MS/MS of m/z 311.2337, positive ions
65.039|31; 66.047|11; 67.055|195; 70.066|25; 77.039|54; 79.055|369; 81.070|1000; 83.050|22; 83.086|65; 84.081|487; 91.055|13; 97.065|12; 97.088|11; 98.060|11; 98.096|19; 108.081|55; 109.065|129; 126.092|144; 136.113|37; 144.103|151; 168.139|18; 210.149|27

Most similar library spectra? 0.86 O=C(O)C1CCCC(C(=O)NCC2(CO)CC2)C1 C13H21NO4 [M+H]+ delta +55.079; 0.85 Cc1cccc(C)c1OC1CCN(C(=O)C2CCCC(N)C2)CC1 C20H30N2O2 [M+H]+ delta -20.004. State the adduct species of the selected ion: [M+H]+. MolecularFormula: C17H30N2O3. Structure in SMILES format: COC1CCN(C2CCCC2NC(=O)C2CCC(O)CC2)C1. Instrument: Bruker timsTOF Pro 2. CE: 60 eV. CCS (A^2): 180.2.
